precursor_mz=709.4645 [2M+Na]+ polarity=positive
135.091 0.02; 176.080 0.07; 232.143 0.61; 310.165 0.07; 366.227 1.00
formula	C19H29N5O
precursor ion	C38H58N10NaO2+
fragments	366.227 C19H29N5NaO+; 310.165 C15H21N5NaO+; 232.143 C11H19N3NaO+; 176.080 C7H11N3NaO+
smiles	CC(C)c1cc(C(=O)NC2CCCc3c2cnn3C)nn1C(C)(C)C
instrument	Bruker timsTOF Pro 2
collision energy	60 eV
ccs	271.9
